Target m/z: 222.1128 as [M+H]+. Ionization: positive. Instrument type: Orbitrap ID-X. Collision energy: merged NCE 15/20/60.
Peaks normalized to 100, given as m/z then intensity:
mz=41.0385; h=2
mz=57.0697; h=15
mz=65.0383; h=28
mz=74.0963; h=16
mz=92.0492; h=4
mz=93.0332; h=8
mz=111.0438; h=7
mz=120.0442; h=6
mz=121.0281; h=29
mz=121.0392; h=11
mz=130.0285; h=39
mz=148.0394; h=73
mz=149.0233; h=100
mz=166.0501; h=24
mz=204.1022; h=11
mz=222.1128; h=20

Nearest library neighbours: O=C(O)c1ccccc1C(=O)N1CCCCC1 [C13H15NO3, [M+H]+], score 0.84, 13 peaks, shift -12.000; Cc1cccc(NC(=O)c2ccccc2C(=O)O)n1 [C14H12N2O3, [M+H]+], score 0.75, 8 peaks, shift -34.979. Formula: C12H15NO3. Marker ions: 57.0697 = butyl cation. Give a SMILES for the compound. CC(C)(C)NC(=O)c1ccccc1C(=O)O. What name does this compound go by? 2-(tert-butylcarbamoyl)benzoic acid.
